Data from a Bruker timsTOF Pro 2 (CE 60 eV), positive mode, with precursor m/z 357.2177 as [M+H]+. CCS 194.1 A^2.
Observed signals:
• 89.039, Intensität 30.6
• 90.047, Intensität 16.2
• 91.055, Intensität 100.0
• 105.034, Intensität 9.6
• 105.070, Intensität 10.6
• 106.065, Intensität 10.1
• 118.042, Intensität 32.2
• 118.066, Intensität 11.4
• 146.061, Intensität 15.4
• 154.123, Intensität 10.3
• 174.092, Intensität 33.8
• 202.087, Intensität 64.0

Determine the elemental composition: C21H28N2O3. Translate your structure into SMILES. CC1N(C(=O)c2ccc(CN3CCCC3=O)cc2)CCC12CCOCC2.
